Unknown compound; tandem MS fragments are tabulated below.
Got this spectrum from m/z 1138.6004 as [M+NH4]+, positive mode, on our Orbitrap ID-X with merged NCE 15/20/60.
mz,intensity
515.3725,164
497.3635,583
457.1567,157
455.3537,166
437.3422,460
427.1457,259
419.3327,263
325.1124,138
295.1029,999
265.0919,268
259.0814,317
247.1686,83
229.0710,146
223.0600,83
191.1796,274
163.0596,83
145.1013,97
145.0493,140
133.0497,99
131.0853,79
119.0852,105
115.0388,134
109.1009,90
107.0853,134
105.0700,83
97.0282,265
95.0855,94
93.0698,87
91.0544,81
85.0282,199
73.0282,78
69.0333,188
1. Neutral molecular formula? C54H88O24
2. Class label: Prenol lipids / Triterpenoids
3. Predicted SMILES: CC(=O)OC1CC(C)(C)CC2C13C(O)CC1(C)C4(C)CCC5C(C)(C)C(OC6OCC(OC7OC(CO)C(O)C(O)C7OC7OCC(O)C(O)C7O)C(O)C6OC6OC(CO)C(O)C(O)C6O)CCC5(C)C4CCC21OC3O
